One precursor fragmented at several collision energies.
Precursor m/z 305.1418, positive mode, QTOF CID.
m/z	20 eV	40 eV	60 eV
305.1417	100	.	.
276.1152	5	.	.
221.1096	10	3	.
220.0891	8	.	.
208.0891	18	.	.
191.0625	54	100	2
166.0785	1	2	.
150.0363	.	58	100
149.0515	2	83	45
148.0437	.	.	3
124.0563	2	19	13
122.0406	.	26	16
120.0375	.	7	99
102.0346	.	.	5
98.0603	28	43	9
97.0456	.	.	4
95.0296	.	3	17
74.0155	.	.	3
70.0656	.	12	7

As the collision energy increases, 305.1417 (C15H18FN4O2+) gives way to 150.0363 (C8H5FNO+) as the dominant ion.
Adduct: [M+H]+
Fragments: 208.0891 C10H11FN3O+; 191.0625 C10H8FN2O+; 150.0363 C8H5FNO+; 149.0515 C8H6FN2+; 124.0563 C7H7FN+; 122.0406 C7H5FN+; 98.0603 C5H8NO+; 95.0296 C6H4F+
Formula: C15H17FN4O2
Smiles: Cc1nc(C(NC(=O)C2CCNC2)c2ccccc2F)no1
Name: N-[(2-fluorophenyl)(5-methyl-1,2,4-oxadiazol-3-yl)methyl]pyrrolidine-3-carboxamide
